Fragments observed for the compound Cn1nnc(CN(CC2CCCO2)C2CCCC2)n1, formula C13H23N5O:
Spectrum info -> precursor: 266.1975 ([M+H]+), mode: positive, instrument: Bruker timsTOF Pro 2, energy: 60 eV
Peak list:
85.052: 100 (C2H5N4+)
85.065: 86 (C5H9O+)
70.066: 59 (C4H8N+)
84.082: 41 (C5H10N+)
67.055: 34 (C5H7+)
102.092: 29 (C5H12NO+)
83.050: 19 (C5H7O+)
96.081: 15 (C6H10N+)
Collision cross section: 161.8
